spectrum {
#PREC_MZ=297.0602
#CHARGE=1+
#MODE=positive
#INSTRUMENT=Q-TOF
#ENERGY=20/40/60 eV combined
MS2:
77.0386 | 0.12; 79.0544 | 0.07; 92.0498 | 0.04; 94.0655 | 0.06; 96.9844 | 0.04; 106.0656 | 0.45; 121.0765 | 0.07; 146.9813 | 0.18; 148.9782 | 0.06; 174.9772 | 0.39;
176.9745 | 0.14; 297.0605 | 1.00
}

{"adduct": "[M+H]+", "neutral_mass": "296.0528", "precursor_ion": "C14H12ClF2N2O+", "fragments": "174.9772 C7H2ClF2O+, 146.9813 C6H2ClF2+, 106.0656 C7H8N+", "diagnostic_ions": "77.0386 = phenyl", "formula": "C14H11ClF2N2O", "rdbe": "9", "groups": "amide; benzene ring; pyridine; aryl fluoride; aryl chloride", "smiles": "Cc1ccc(CNC(=O)c2cc(F)c(F)cc2Cl)cn1"}
